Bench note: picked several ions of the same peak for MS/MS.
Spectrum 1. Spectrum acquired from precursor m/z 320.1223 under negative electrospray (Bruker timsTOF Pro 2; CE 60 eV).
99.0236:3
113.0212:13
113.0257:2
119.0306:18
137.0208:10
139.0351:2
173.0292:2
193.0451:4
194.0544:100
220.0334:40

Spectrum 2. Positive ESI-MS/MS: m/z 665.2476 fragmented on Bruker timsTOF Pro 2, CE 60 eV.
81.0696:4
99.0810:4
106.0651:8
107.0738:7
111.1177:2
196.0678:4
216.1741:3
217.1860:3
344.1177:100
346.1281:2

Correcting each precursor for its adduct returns 321.1296 from 320.1223 as [M-H]-, 321.1292 from 665.2476 as [2M+Na]+.
1. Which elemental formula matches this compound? C16H17F2N3O2
2. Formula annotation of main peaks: from the [2M+Na]+ precursor, 344.1177 C16H17F2N3NaO2+; 196.0678 C9H8F2N3+; 106.0651 C7H8N+; 99.0810 C6H11O+; 81.0696 C6H9+
3. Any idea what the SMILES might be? CC1(C)CCC(C(=O)Nc2cc(-c3cccc(F)c3F)n[nH]2)O1
4. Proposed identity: N-[3-(2,3-difluorophenyl)-1H-pyrazol-5-yl]-5,5-dimethyloxolane-2-carboxamide
